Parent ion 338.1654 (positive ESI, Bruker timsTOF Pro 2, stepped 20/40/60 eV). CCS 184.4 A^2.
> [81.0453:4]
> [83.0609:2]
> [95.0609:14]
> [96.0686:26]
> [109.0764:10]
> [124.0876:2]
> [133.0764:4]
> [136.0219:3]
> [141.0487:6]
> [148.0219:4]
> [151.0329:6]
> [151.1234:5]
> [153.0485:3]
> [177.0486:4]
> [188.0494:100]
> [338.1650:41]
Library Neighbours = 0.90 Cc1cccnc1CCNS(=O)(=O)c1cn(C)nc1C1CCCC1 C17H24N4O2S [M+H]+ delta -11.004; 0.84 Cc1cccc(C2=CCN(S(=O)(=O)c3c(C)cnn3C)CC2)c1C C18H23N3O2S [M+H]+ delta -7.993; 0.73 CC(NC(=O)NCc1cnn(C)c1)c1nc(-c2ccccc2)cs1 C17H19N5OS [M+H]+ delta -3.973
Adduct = [M+H]+
Neutral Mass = 337.1572
Candidate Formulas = C15H23N5O2S (+2.6 ppm), C8H23F3N7O2P (-6.4 ppm), C10H23F4N5OS (+6.5 ppm); 39 CHNOPSFCl formulas within 10 ppm
Formula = C15H23N5O2S
Precursor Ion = C15H24N5O2S+
Smiles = Cn1cnc(CCNS(=O)(=O)c2cn(C)nc2C2CCCC2)c1
